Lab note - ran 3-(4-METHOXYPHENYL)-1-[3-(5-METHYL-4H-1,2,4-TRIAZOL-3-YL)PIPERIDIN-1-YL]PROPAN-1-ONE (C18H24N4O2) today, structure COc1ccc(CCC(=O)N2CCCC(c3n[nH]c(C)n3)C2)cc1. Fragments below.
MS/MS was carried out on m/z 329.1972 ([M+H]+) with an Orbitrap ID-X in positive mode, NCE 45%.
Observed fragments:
peak_mz <- c(121.065, 136.087, 138.102, 165.114, 167.129)
rel_int <- c(20, 3, 12, 4, 100)
assignment <- c("C8H9O+", "C7H10N3+", "C7H12N3+", "C8H13N4+", "C8H15N4+")
